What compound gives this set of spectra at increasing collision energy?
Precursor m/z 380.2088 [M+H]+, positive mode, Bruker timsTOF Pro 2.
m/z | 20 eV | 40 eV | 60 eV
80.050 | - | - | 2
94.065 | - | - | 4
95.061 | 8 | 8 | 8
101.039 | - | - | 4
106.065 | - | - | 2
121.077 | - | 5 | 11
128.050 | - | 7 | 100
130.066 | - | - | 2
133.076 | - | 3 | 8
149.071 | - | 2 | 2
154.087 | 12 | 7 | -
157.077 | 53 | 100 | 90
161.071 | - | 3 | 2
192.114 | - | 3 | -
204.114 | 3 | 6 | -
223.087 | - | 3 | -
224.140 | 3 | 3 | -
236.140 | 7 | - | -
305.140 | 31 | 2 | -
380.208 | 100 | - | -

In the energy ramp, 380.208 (C21H26N5O2+) starts as the base peak and 128.050 (C9H6N+) ends as it.
{"fragments": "305.140 C18H17N4O+, 157.077 C10H9N2+, 154.087 C8H12NO2+, 128.050 C9H6N+, 121.077 C7H9N2+", "formula": "C21H25N5O2", "smiles": "COCCN1C(=O)CC(CNc2ccc3ccccc3n2)C1c1cnn(C)c1"}
